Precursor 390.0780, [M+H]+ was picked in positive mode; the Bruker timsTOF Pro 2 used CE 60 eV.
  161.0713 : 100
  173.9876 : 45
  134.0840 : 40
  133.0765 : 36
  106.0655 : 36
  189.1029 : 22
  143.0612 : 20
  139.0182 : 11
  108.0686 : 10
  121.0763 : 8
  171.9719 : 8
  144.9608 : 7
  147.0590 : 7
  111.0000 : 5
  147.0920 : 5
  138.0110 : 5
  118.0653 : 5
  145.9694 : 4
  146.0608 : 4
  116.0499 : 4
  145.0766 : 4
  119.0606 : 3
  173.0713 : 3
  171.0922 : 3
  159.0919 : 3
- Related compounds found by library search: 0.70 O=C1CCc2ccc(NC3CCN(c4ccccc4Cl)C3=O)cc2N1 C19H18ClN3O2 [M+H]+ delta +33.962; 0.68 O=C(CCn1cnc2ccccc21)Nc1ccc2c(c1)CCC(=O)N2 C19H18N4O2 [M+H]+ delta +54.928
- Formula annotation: C19H17Cl2N3O2
- Structure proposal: O=C1CCc2ccc(NC3CCN(c4ccc(Cl)c(Cl)c4)C3=O)cc2N1
